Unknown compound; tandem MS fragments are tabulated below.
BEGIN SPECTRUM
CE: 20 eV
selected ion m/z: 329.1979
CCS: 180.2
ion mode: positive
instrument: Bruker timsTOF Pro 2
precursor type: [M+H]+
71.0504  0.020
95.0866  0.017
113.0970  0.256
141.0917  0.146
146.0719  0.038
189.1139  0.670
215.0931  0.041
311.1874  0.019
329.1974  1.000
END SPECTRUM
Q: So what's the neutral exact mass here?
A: 328.1899
Q: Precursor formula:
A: C18H25N4O2+
Q: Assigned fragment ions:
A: 215.0931 C11H11N4O+, 189.1139 C10H13N4+, 146.0719 C8H8N3+, 141.0917 C8H13O2+, 113.0970 C7H13O+
Q: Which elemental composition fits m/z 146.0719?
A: C8H8N3+
Q: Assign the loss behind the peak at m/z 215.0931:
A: C7H14O
Q: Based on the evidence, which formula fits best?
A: C18H24N4O2
Q: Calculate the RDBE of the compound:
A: 9
Q: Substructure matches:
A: amide; aniline nitrogen; nitrile; pyridine; piperazine
Q: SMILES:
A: CCC1OCCCC1C(=O)N1CCN(c2ncccc2C#N)CC1
